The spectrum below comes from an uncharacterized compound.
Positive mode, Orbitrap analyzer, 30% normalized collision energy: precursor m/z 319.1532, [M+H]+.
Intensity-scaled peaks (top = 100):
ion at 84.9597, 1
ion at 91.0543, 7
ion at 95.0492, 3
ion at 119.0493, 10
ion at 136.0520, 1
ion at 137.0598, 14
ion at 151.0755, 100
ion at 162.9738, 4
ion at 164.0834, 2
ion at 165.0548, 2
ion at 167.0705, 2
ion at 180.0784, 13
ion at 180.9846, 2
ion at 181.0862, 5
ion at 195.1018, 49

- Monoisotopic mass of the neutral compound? 318.1467
- Calculated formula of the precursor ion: C18H23O5+
- Assign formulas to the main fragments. 195.1018 C11H15O3+, 180.0784 C10H12O3+, 151.0755 C9H11O2+, 137.0598 C8H9O2+, 119.0493 C8H7O+
- Note: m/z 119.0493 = C8H7O+
- Neutral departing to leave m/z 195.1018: C7H8O2
- What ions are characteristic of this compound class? 91.0543 = benzyl/tropylium
- Composition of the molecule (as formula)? C18H22O5
- DBE: 8
- Likely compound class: Stilbenes
- Pathway, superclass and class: Shikimates and Phenylpropanoids; Stilbenoids; Monomeric stilbenes
- Substructure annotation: phenol; methoxy; benzene ring
- Propose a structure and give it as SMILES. COc1ccc(CCc2cc(OC)c(OC)c(OC)c2)cc1O
- Molecule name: Erianin
- Organism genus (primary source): Dendrobium
